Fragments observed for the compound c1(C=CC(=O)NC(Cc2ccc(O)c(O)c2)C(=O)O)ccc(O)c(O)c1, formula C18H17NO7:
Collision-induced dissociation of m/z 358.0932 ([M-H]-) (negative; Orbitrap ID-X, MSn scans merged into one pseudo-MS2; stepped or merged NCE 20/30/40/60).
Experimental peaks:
[72.009, 3], [89.040, 4], [100.004, 3], [104.027, 3], [107.050, 3], [109.029, 2], [122.037, 5], [123.045, 12], [132.022, 10], [133.029, 29], [134.037, 19], [135.045, 98], [151.040, 5], [160.040, 20], [161.024, 42], [178.051, 100], [179.035, 3], [196.061, 3], [222.040, 45], [358.091, 12]
